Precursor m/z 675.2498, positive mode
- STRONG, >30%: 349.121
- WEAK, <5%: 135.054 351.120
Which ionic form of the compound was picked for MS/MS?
[2M+Na]+
Exact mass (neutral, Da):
326.1300
Elemental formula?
C15H22N2O4S
Which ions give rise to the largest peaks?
135.054 C5H8N2NaO+
Detected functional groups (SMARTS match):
amide; methoxy; sulfonamide; benzene ring; pyrrolidine
Any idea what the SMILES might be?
CCc1ccccc1S(=O)(=O)N1CCCC1(COC)C(N)=O
Instrument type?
Bruker timsTOF Pro 2
Which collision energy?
stepped 20/40/60 eV
CCS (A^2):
250.7
